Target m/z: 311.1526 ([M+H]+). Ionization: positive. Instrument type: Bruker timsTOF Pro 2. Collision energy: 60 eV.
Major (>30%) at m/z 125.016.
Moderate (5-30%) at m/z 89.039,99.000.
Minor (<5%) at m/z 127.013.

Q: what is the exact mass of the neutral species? 310.1448. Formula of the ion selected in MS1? C16H24ClN2O2+. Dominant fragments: 125.016 C7H6Cl+, 89.039 C7H5+. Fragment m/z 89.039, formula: C7H5+. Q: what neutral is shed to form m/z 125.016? C9H18N2O2. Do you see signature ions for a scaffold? 125.016 = chlorobenzyl. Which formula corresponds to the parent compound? C16H23ClN2O2. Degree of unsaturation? 6. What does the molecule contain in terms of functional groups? urea, benzene ring, aryl chloride. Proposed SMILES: CCN(Cc1cccc(Cl)c1)C(=O)NCC1(CC)COC1.
